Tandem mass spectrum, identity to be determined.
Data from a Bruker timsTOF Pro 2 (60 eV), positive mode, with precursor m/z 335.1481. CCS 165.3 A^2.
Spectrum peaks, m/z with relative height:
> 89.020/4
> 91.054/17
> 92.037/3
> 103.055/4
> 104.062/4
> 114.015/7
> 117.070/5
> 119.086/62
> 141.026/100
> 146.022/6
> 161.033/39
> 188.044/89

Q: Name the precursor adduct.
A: [M+H]+
Q: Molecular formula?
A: C17H17F3N4
Q: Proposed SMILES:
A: Cc1cc(C)cc(CNCc2nnc3ccc(C(F)(F)F)cn23)c1
